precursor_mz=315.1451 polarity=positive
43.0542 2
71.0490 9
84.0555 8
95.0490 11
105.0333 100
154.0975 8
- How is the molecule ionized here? [M+H]+
- Anyone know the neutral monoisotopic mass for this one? 314.1379
- Formulas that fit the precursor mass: C16H18N4O3 (-0.2 ppm), C10H19N8O2P (+3.1 ppm), C9H15FN10O2 (+4.7 ppm), C13H24F2O4S (+4.7 ppm); 21 CHNOPSFCl formulas within 5 ppm
- Top-ranked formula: C16H18N4O3
- Fragment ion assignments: 154.0975 C7H12N3O+, 105.0333 C7H5O+, 84.0555 C3H6N3+, 71.0490 C4H7O+
- What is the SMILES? C1CC(n2cc(NC(=O)CNC(=O)c3ccccc3)cn2)CO1
- Instrument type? Orbitrap ID-X
- CE: NCE 60
